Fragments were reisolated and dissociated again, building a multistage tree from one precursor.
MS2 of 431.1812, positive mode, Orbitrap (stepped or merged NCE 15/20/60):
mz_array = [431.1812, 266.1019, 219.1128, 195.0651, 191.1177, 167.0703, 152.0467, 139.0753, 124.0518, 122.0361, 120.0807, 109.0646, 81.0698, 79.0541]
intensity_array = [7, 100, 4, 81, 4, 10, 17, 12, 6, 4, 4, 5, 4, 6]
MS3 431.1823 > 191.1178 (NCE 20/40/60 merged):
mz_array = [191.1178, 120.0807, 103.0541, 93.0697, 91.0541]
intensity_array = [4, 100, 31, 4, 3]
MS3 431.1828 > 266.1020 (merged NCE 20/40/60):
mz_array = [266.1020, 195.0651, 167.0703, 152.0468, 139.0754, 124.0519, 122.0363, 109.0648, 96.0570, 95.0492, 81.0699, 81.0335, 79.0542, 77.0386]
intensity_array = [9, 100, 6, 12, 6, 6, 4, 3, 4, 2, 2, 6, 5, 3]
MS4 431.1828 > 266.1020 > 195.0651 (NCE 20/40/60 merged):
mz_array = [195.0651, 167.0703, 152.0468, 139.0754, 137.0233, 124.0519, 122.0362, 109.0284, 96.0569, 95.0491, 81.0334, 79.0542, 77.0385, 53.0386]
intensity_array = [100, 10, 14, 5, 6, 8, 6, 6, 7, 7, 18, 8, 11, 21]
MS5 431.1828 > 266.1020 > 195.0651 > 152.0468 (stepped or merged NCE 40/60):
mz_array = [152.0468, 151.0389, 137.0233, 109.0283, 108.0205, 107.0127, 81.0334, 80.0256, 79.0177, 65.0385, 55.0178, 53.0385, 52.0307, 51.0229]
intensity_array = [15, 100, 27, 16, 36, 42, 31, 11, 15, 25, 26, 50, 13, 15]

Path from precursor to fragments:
C22H27N2O7+ -(C11H12O6)-> C11H15N2O+
C22H27N2O7+ -(C9H11NO2)-> C13H16NO5+ -(C3H5NO)-> C10H11O4+ -(C2H3O)-> C8H8O3+
Ion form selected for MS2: [M+H]+
Give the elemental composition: C22H26N2O7
Suggested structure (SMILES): N(CCC(=O)NC(Cc1ccccc1)C(=O)O)C(=O)c1cc(OC)c(OC)c(OC)c1
